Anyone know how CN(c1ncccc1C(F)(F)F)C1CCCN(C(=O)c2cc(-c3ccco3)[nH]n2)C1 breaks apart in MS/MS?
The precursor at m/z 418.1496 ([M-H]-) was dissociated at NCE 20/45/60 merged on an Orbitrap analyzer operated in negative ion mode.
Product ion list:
SMALL, 0-5% | 133.0401, 155.0419
MEDIUM, 5-30% | 135.0357, 242.0927
LARGE, 30-100% | 175.0480, 418.1493
